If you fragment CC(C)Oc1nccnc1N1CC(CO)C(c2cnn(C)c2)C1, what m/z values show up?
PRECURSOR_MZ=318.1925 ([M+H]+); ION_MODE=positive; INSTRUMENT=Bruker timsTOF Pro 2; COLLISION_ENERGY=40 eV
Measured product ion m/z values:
dominant (> 30 %) at m/z 124.0508.
intermediate (5–30 %) at m/z 95.0609,97.0401,121.0764,135.0921,147.0922,153.1025,276.1457.
CCS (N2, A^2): 181.0
